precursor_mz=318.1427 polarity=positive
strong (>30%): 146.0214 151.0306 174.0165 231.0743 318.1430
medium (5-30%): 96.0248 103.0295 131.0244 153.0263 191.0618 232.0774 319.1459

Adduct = [M+H]+
Neutral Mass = 317.1351
Formula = C14H18F3N3O2
Fragments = 231.0743 C10H10F3N2O+, 191.0618 C10H8FN2O+, 174.0165 C7H3F3NO+, 151.0306 C7H4FN2O+, 146.0214 C6H3F3N+
Neutral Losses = C4H9NO (morpholine) to 231.0743
Groups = amide; tertiary amine; pyridine; morpholine; trifluoromethyl
Smiles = C1COCCN1CC(C)NC(=O)c1cccnc1C(F)(F)F
Instrument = Bruker timsTOF Pro 2
Collision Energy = 20/40/60 eV combined
Ccs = 165.0
